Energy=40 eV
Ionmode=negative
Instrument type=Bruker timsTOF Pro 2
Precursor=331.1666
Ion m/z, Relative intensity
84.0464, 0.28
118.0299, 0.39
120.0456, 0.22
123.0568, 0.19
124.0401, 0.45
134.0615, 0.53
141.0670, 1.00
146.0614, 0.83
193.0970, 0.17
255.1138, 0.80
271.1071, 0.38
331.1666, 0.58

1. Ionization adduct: [M-H]-
2. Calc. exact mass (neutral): 332.1736
3. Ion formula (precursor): C18H23N2O4-
4. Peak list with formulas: 271.1071 C15H15N2O3-; 255.1138 C15H15N2O2-; 146.0614 C9H8NO-; 141.0670 C6H9N2O2-; 134.0615 C8H8NO-; 124.0401 C6H6NO2-; 120.0456 C7H6NO-; 84.0464 C4H6NO-
5. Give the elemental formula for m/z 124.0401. C6H6NO2-
6. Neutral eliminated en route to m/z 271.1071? C3H8O
7. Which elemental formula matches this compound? C18H24N2O4
8. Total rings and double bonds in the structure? 8
9. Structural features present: amide; methoxy; benzene ring
10. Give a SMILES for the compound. COc1ccc(C2(NC(=O)CNC(=O)C3CC3)CCOCC2)cc1
11. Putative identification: 2-(cyclopropylformamido)-N-[4-(4-methoxyphenyl)oxan-4-yl]acetamide
